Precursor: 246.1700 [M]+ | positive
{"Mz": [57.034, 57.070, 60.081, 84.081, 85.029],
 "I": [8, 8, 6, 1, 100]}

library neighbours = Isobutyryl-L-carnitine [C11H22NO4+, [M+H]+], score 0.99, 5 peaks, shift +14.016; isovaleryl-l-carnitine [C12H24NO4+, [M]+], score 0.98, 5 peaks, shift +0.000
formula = C12H24NO4+
precursor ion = C12H24NO4+
class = Fatty acid esters
name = Valerylcarnitine
smiles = CCCCC(=O)OC(CC(=O)O)C[N+](C)(C)C
instrument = Orbitrap ID-X
collision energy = 60% (normalized)
